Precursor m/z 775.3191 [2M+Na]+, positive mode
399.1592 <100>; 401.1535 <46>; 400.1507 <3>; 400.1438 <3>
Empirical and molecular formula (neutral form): C19H25ClN4O2
What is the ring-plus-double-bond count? 9
MS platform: Bruker timsTOF Pro 2
CE: 20 eV
Collision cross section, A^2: 279.1
